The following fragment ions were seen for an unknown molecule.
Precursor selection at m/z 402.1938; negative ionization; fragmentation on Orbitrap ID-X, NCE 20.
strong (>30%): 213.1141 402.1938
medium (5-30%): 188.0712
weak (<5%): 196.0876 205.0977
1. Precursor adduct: [M-H]-
2. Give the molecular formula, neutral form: C23H25N5O2
3. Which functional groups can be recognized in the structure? amide; benzene ring; pyrrolidine
4. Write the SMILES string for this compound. Cc1cc(C)cc(C(=O)NCC(=O)N2CCCC2c2nc(-c3ccccc3)n[nH]2)c1
